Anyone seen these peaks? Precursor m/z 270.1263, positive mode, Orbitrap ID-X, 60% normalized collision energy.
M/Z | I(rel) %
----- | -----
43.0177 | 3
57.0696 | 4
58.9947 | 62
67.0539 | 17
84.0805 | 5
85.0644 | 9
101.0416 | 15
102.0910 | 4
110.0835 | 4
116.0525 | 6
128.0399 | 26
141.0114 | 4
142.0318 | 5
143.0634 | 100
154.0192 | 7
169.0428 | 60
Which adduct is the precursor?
[M+H]+
Neutral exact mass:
269.1198
What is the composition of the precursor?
C12H20N3O2S+
Exercise: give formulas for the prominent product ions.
169.0428 C7H9N2OS+, 143.0634 C6H11N2S+, 128.0399 C5H8N2S+
What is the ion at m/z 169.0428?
C7H9N2OS+
If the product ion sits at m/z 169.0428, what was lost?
C5H11NO
Identify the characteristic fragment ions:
57.0696 = butyl cation
Top-ranked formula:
C12H19N3O2S
Degree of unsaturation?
5
Substructure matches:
urea, thiazole
Which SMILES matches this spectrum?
CCc1nc(NC(=O)NCC2CCCO2)sc1C
